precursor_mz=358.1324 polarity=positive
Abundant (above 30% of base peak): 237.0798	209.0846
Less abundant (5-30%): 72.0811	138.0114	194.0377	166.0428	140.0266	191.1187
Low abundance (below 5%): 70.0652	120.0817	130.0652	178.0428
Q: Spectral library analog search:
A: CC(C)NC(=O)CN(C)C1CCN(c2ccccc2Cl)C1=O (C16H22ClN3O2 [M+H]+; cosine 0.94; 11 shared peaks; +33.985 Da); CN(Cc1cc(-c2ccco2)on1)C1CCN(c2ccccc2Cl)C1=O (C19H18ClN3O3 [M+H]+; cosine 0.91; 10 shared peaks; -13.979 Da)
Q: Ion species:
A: [M+H]+
Q: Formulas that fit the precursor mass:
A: C19H20ClN3O2 (+2.0 ppm), C10H21F5N3O3P (+3.0 ppm), C16H24Cl2F3N (+3.7 ppm), C12H25ClN3O5P (+8.6 ppm); 72 CHNOPSFCl formulas within 10 ppm
Q: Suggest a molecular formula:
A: C19H20ClN3O2
Q: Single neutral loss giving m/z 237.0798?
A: C7H7NO
Q: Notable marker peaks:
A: 70.0652 = pyrrolinium (proline/pyrrolidine immonium)
Q: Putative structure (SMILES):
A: CN(CC(=O)Nc1ccccc1)C1CCN(c2ccccc2Cl)C1=O
Q: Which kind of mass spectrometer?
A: Bruker timsTOF Pro 2
Q: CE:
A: 40 eV
Q: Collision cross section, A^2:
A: 185.1
